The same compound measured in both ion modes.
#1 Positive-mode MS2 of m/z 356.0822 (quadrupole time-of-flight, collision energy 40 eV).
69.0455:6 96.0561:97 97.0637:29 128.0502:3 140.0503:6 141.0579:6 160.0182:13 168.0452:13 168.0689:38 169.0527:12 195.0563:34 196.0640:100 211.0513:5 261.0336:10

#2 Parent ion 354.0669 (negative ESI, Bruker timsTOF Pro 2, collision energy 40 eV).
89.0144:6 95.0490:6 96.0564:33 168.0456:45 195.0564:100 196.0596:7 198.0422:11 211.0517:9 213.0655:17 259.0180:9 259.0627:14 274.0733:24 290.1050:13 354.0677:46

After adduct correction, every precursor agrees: 355.0749 from 356.0822 as [M+H]+, 355.0742 from 354.0669 as [M-H]-.
{"formula": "C16H13N5O3S", "fragments": "from the [M-H]- precursor, 259.0180 C12H7N2O3S-, 195.0564 C12H7N2O-, 96.0564 C4H6N3-, 89.0144 C5HN2-", "name": "N-(1-methyl-1H-pyrazol-5-yl)-3-phenyl-[1,2]oxazolo[5,4-b]pyridine-5-sulfonamide", "smiles": "O=S(=O)(Nc1ccnn1C)c1cnc2onc(-c3ccccc3)c2c1"}
